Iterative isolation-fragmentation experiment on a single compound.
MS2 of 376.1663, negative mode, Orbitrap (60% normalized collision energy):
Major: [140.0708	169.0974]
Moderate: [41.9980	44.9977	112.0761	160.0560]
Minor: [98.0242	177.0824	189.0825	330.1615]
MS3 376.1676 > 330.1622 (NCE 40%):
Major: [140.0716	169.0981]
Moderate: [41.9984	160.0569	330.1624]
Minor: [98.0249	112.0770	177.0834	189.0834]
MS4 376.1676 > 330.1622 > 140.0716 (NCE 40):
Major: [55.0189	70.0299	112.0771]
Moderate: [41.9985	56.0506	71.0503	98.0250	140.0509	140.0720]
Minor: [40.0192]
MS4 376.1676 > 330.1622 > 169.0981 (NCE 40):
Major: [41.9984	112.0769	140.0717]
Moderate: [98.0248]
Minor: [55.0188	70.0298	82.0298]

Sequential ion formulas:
C19H23FN3O4- -(CH2O2)-> C18H21FN3O2- -(C11H11FN2)-> C7H10NO2-
C19H23FN3O4- -(CH2O2)-> C18H21FN3O2- -(C10H8FN)-> C8H13N2O2-
Q: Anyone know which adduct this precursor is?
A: [M+HCOO]-
Q: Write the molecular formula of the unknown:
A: C18H22FN3O2
Q: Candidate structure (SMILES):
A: O=C(NC(C)C)C1CC(=O)N(CCc2c[nH]c3ccc(F)cc23)C1
